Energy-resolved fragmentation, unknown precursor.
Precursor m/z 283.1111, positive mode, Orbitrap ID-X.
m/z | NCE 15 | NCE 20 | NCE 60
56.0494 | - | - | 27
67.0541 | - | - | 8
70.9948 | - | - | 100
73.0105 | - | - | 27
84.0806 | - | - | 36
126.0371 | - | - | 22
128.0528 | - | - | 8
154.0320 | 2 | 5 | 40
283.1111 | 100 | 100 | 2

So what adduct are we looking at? [M+H]+
What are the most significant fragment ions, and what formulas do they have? 154.0320 C7H8NOS+; 126.0371 C6H8NS+; 84.0806 C5H10N+; 56.0494 C3H6N+
Identify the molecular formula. C13H18N2O3S
SMILES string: CCc1nc(C)c(C(=O)N2CCC(C)(C(=O)O)C2)s1
